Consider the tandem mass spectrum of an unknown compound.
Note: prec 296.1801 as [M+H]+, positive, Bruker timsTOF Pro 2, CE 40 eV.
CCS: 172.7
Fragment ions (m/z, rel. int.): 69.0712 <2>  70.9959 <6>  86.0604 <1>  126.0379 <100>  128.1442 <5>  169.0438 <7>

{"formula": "C15H25N3OS", "smiles": "CCc1nc(CNC(=O)N(CC2CCC2)C(C)C)cs1"}
